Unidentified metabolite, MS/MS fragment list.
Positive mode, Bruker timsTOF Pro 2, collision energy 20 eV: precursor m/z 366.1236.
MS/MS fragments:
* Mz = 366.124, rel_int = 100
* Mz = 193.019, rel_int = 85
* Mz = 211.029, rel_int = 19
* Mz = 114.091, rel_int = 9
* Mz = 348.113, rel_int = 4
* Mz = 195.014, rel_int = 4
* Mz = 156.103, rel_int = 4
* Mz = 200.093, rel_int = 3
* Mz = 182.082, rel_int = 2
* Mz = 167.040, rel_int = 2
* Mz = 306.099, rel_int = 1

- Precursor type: [M+H]+
- Neutral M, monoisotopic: 365.1158
- In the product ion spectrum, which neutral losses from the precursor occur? H2O (water) to 348.113
- What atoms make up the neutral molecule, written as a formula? C15H19N5O4S
- Rings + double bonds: 9
- Report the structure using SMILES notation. Cc1nc(-c2nnc[nH]2)sc1C(=O)N(CCC(=O)O)CC1CCCO1
- Molecule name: 3-{1-[4-methyl-2-(4H-1,2,4-triazol-3-yl)-1,3-thiazol-5-yl]-N-[(oxolan-2-yl)methyl]formamido}propanoic acid
